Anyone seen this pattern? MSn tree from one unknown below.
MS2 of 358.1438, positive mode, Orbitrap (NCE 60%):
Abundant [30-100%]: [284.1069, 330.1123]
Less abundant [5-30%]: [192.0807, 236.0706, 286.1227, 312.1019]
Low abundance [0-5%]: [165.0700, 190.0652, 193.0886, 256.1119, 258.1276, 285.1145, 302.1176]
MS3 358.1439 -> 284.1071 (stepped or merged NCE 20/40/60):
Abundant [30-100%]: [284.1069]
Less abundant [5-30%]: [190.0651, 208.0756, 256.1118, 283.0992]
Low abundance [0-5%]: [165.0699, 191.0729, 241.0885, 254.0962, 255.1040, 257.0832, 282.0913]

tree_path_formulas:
C23H20NO3+ -(C3H6O2)-> C20H14NO+
- Determine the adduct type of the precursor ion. [M+H]+
- Neutral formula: C23H19NO3
- Translate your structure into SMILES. CCOC(=O)Cc1cc(-c2ccccc2O)nc2ccc3ccccc3c12
